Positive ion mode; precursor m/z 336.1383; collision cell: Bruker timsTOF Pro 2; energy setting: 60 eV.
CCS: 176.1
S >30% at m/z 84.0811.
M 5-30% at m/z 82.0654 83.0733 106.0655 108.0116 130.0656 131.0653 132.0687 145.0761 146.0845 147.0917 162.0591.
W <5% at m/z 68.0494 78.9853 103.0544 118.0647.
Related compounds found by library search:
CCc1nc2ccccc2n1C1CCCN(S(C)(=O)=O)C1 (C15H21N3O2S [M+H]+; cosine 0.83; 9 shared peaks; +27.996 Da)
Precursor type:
[M+H]+
Which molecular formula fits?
C16H21N3O3S
Precursor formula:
C16H22N3O3S+
Determine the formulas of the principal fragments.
147.0917 C9H11N2+, 146.0845 C9H10N2+, 145.0761 C9H9N2+, 132.0687 C8H8N2+, 130.0656 C9H8N+, 84.0811 C5H10N+, 83.0733 C5H9N+, 82.0654 C5H8N+
2D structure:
Cn1ccc2ccc(NC(=O)C3CCCN(S(C)(=O)=O)C3)cc21
Chemical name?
1-methanesulfonyl-N-(1-methyl-1H-indol-6-yl)piperidine-3-carboxamide
